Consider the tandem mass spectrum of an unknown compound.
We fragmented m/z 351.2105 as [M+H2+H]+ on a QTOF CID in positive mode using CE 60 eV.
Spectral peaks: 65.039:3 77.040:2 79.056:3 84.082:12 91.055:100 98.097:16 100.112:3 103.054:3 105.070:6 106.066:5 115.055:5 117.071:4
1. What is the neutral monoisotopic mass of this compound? 348.1871
2. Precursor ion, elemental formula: C19H31N2O2S+
3. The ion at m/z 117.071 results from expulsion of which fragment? C10H22N2O2S
4. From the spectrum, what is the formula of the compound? C19H28N2O2S
5. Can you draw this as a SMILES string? CC1CCCN(S(=O)(=O)N2CC3CCCCC32c2ccccc2)C1
